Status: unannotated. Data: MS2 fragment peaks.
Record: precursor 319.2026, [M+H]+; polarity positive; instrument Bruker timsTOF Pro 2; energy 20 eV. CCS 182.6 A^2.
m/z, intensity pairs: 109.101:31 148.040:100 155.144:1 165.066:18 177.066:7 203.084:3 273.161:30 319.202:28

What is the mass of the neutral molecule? 318.1943. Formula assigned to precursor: C18H27N2O3+. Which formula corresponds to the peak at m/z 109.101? C8H13+. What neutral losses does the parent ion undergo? C2H6O (ethanol) to 273.161. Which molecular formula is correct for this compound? C18H26N2O3. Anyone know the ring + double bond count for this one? 7. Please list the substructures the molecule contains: amide, benzene ring. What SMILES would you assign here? CCOC1CC(NC(=O)c2ccc(C(N)=O)cc2)C1(CC)CC.
